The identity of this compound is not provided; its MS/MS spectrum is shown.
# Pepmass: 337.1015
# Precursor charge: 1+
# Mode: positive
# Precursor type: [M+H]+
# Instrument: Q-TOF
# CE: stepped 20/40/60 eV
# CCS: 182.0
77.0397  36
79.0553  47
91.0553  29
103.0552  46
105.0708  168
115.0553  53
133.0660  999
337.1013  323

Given [M+H]+, one obtains M = 337.1015 - 1.0073 = 336.0942 Da.
formula_candidates=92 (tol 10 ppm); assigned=C19H16N2O2S; error=+2.9 ppm; rdbe=13
Which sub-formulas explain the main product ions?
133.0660 C9H9O+, loss of C10H8N2OS
115.0553 C9H7+, loss of C10H10N2O2S
105.0708 C8H9+, loss of C11H8N2O2S
103.0552 C8H7+, loss of C11H10N2O2S
79.0553 C6H7+, loss of C13H10N2O2S
77.0397 C6H5+, loss of C13H12N2O2S; phenyl
Answer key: N-(4-phenyl-1,3-thiazol-2-yl)-3,4-dihydro-1H-2-benzopyran-1-carboxamide (C19H16N2O2S); SMILES O=C(Nc1nc(-c2ccccc2)cs1)C1OCCc2ccccc21
